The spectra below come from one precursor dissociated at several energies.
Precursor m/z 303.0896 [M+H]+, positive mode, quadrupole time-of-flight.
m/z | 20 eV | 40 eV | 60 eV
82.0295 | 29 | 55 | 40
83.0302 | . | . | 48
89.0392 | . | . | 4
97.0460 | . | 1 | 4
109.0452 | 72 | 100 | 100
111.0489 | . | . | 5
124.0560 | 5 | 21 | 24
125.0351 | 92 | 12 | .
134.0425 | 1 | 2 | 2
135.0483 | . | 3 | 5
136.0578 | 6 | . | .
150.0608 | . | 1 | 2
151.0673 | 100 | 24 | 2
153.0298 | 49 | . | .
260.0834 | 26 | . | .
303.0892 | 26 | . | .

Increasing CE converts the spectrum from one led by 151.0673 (C8H8FN2+) to one led by 109.0452 (C7H6F+).
Q: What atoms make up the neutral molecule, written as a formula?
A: C14H11FN4O3
Q: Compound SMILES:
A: O=c1ccn(Cc2nc(Cc3cccc(F)c3)no2)c(=O)[nH]1
